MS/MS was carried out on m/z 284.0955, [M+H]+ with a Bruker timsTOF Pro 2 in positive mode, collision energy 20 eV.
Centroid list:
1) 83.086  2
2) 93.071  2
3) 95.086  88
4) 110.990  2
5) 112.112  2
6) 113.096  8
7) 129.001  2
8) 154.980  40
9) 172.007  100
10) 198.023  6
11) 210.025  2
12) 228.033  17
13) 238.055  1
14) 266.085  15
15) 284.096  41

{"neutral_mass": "283.0878", "precursor_ion": "C13H18NO4S+", "fragments": "266.085 C13H16NO3S+; 228.033 C9H10NO4S+; 172.007 C6H6NO3S+; 154.980 C6H3O3S+; 95.086 C7H11+", "neutral_losses": "H2O (water) to 266.085", "formula": "C13H17NO4S", "rdbe": "6", "groups": "carboxylic acid, amide, thiophene", "smiles": "CCC1CC(NC(=O)c2ccc(C(=O)O)s2)CCO1"}
